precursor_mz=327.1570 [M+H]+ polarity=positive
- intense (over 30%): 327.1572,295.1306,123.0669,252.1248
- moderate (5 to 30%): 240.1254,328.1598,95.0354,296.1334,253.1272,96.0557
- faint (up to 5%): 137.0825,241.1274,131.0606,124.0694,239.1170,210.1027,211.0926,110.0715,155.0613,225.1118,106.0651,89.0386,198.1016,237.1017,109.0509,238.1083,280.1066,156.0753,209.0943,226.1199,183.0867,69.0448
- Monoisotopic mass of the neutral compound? 326.1491
- Possible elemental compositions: C13H27O7P (+0.9 ppm), C16H18N6O2 (+1.8 ppm), C18H24F2OS (-5.7 ppm), C20H22O4 (-6.4 ppm), C16H20F6 (+8.6 ppm); 47 CHNOPSFCl formulas within 10 ppm
- Elemental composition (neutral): C16H18N6O2
- Identify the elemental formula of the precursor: C16H19N6O2+
- What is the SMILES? C(=O)(NCc1ccc(Nc2cc(CC)nc3ncnn23)cc1)OC
- Which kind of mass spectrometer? Bruker timsTOF Pro 2
- Which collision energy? 20/40/60 eV combined
- CCS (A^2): 184.7
